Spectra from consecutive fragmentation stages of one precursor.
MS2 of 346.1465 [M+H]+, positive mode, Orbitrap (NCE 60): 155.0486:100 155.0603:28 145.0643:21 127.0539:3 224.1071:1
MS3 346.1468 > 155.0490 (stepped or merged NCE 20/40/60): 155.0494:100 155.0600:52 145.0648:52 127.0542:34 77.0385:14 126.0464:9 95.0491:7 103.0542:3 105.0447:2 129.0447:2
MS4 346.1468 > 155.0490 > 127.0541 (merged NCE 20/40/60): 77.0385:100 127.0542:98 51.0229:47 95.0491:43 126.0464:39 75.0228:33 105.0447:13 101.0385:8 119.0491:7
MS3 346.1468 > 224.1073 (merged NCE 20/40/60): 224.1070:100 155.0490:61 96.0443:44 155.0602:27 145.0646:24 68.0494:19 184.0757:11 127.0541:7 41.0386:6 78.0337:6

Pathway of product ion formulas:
C19H24NO3S+ -(C8H17NO2S)-> C11H7O+ -(CO)-> C10H7+
C19H24NO3S+ -(C4H10O2S)-> C15H14NO+
1. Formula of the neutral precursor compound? C19H23NO3S
2. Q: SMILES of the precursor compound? CC(C)(C)S(=O)(=O)C1CCN(C(=O)c2ccc3ccccc3c2)C1
